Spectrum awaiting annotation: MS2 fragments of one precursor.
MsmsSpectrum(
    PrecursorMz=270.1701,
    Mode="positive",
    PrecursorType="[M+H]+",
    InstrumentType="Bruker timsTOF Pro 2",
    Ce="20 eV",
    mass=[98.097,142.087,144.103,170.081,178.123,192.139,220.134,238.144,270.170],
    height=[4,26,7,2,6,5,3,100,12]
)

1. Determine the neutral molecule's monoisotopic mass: 269.1627
2. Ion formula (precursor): C14H24NO4+
3. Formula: C14H23NO4
4. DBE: 4
5. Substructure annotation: carboxylic acid; amide; methoxy; piperidine
6. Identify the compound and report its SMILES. COC1(CC(=O)N2CCCC(C)(C(=O)O)C2)CCC1
